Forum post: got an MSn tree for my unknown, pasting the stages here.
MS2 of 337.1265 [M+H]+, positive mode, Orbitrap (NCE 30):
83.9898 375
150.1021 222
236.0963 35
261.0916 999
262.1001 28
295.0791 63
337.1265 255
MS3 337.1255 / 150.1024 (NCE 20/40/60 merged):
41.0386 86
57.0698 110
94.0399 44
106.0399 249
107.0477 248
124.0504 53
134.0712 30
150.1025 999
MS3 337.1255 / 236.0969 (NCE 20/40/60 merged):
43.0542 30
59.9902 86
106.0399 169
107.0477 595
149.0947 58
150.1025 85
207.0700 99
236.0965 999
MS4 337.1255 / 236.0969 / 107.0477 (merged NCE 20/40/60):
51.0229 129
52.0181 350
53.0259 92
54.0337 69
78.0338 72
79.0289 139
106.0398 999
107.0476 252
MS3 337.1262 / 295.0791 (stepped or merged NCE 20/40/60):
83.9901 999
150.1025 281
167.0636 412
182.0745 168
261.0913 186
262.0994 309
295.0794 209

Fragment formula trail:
C14H21N6S2+, minus C3H6 gives C11H15N6S2+
Elemental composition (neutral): C14H20N6S2. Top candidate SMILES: CC(C)Cc1cc(-c2nn3c(CSC(C)C)nnc3s2)n[nH]1.
